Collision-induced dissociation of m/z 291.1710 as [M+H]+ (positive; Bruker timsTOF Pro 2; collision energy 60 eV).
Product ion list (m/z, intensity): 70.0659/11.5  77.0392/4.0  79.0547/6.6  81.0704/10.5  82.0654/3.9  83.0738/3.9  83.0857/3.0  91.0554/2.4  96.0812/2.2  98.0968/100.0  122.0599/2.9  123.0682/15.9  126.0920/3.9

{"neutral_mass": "290.1630", "fragments": "123.0682 C7H9NO+; 98.0968 C6H12N+; 83.0738 C5H9N+; 82.0654 C5H8N+; 81.0704 C6H9+; 79.0547 C6H7+; 77.0392 C6H5+; 70.0659 C4H8N+", "formula": "C16H22N2O3", "groups": "amide; lactam; methoxy; benzene ring", "smiles": "COc1ccc(C)cc1NC(=O)C1(C)CCCCNC1=O"}
